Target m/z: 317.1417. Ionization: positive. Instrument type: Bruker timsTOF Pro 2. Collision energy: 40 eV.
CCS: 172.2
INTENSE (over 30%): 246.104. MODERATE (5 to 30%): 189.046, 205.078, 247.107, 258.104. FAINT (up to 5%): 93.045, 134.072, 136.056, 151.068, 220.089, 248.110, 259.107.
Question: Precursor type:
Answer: [M+H]+
Question: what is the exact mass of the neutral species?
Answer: 316.1336
Question: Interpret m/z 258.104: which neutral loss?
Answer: C2H5NO
Question: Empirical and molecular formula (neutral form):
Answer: C16H17FN4O2
Question: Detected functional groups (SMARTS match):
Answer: lactam; aniline nitrogen; benzene ring; pyrimidine; aryl fluoride
Question: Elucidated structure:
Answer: C1CC(N(C)c2nccc(Oc3ccc(F)cc3)n2)C(=O)N1C
